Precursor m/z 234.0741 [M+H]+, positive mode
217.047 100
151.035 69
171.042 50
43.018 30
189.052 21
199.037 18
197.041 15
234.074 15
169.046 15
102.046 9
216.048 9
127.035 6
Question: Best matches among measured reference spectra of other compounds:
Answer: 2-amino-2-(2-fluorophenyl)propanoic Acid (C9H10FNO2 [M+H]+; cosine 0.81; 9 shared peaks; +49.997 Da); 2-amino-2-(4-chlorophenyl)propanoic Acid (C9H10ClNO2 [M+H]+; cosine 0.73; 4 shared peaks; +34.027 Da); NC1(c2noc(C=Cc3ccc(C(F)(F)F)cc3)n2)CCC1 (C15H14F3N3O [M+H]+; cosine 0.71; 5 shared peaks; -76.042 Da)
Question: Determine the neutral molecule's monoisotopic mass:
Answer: 233.0664
Question: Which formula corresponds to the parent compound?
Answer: C10H10F3NO2
Question: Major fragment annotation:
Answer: 217.047 C10H8F3O2+; 171.042 C9H6F3+; 151.035 C9H5F2+
Question: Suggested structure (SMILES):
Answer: CC(N)(C(=O)O)c1cccc(C(F)(F)F)c1
Question: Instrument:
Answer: Orbitrap ID-X, MSn scans merged into one pseudo-MS2
Question: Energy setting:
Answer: stepped or merged NCE 15/20/40/60
